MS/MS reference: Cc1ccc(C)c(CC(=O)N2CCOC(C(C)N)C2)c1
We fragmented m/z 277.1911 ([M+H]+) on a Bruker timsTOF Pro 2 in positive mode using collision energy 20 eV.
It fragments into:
short	70.0651
medium	119.0858 131.1185 190.1232 202.1232 208.1335 260.1651
tall	114.0917 277.1917
CCS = 162.4
